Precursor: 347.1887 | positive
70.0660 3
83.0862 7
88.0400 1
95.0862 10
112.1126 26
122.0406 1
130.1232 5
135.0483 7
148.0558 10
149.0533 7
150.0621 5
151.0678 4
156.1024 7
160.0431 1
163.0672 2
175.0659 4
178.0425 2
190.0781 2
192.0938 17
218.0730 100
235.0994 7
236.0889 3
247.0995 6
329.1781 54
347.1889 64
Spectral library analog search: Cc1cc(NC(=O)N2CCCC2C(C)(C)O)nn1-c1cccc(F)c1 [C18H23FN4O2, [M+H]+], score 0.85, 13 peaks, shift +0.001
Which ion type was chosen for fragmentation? [M+H]+
How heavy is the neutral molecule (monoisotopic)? 346.1805
Neutral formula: C18H23FN4O2
Top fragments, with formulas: 329.1781 C18H22FN4O+; 235.0994 C11H12FN4O+; 218.0730 C11H9FN3O+; 192.0938 C10H11FN3+; 156.1024 C8H14NO2+; 112.1126 C7H14N+; 95.0862 C7H11+; 83.0862 C6H11+
Annotated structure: Cc1cc(NC(=O)N2CCCC(C)(O)CC2)nn1-c1cccc(F)c1
Which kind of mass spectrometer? Bruker timsTOF Pro 2
Energy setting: stepped 20/40/60 eV
CCS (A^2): 188.4
